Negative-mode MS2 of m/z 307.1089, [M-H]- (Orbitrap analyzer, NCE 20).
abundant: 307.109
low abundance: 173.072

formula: C18H16N2O3
groups: amide; benzene ring
smiles: CCC(=O)Nc1ccc(-c2nc3c(C)cccc3c(=O)o2)cc1
name: N-[4-(8-methyl-4-oxo-4H-3,1-benzoxazin-2-yl)phenyl]propanamide
